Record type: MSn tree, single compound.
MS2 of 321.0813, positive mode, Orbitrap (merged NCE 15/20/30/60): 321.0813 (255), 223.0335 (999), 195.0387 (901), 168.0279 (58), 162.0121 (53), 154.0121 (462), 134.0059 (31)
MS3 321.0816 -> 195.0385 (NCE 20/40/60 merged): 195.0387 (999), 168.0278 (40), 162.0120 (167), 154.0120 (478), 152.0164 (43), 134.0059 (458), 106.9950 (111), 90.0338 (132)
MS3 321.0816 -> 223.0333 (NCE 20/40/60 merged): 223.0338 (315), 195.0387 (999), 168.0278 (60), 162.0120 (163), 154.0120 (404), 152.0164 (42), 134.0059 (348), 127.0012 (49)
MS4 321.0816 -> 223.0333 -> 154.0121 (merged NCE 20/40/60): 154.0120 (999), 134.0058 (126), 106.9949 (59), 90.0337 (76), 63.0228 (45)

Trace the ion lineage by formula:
C14H14FN4O2S+ -(C5H6N2O2)-> C9H8FN2S+
C14H14FN4O2S+ -(C4H6N2O)-> C10H8FN2OS+ -(C3H3NO)-> C7H5FNS+
- Precursor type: [M+H]+
- MolecularFormula: C14H13FN4O2S
- Structure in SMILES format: c1cc(F)c2nc(N(C)CC(=O)Nc3cc(C)on3)sc2c1
